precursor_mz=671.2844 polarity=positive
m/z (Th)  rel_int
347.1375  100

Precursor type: [2M+Na]+
What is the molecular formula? C19H20N2O3
Formula, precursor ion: C38H40N4NaO6+
Annotate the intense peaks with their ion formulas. 347.1375 C19H20N2NaO3+
Instrument: Bruker timsTOF Pro 2
Which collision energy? 20 eV
CCS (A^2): 265.9
